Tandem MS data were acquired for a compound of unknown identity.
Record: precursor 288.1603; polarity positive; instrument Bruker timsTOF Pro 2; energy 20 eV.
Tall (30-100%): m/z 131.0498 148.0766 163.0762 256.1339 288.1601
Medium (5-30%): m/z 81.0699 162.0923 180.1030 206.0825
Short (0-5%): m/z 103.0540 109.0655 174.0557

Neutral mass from [M+H]+: 288.1603 - 1.0073 = 287.1530 Da.
Filtering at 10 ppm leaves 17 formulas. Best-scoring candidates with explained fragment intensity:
C8H23FN5O3P +2.7 ppm, 70%
C17H21NO3 +3.1 ppm, 72%
C7H19F2N7O3 +4.5 ppm, 66%
C11H22N5O2P +6.7 ppm, 62%
Most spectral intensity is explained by C17H21NO3; it sits at +3.1 ppm with RDBE 8.
What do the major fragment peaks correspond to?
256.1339 C16H18NO2+, loss of methanol (CH4O)
206.0825 C11H12NO3+, loss of C6H10
163.0762 C10H11O2+, loss of C7H11NO
162.0923 C10H12NO+, loss of C7H10O2
148.0766 C9H10NO+, loss of C8H12O2
131.0498 C9H7O+, loss of C8H15NO2
81.0699 C6H9+, loss of C11H13NO3
What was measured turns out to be COC(=O)c1ccc(CCNC(=O)C2CC=CCC2)cc1, i.e. C17H21NO3.
